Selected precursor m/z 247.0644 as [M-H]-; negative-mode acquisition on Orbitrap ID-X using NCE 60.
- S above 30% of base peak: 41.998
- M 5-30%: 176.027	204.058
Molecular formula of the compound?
C13H13ClN2O
The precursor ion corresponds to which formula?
C13H12ClN2O-
Major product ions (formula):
204.058 C12H11ClN-; 176.027 C10H7ClN-; 41.998 CNO-
Notable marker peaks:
41.998 = cyanate
Chemical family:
Carbazoles
What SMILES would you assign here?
NC(=O)C1CCCc2c1[nH]c1ccc(Cl)cc21
